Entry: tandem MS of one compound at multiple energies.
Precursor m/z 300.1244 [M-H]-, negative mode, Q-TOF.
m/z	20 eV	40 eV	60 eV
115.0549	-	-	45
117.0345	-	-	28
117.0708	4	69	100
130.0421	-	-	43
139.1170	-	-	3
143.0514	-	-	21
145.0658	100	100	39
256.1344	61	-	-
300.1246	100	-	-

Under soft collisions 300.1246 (C17H18NO4-) leads; under hard collisions 117.0708 (C9H9-) leads.
Determine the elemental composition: C17H19NO4
Elucidated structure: O=C(O)C1(C)CCN(C(=O)c2oc3c(C)cccc3c2C)C1
